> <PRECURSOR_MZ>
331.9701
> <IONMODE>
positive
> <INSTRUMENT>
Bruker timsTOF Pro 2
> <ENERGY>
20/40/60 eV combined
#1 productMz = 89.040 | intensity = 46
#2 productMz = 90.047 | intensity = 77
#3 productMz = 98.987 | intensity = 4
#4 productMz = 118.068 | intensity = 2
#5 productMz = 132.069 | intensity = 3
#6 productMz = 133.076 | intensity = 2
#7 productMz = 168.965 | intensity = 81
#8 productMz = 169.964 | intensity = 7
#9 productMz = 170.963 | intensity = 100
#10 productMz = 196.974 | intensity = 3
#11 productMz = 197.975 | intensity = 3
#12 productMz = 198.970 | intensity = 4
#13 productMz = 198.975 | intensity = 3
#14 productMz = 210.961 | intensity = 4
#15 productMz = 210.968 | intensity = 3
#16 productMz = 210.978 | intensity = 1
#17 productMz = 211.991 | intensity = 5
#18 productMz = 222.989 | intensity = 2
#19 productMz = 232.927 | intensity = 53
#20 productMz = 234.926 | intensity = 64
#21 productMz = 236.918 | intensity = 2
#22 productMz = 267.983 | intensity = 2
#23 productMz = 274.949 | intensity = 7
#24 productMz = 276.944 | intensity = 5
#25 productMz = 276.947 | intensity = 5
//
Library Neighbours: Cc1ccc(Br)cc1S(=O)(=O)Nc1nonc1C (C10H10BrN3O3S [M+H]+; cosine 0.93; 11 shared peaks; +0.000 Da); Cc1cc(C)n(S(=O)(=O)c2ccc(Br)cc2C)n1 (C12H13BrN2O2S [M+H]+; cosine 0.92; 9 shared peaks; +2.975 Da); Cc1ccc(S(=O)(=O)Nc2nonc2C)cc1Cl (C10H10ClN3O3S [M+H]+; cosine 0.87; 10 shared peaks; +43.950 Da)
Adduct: [M+H]+
Formula: C10H10BrN3O3S
Groups: sulfonamide; benzene ring; aryl bromide
Smiles: Cc1cc(Br)ccc1S(=O)(=O)Nc1nonc1C
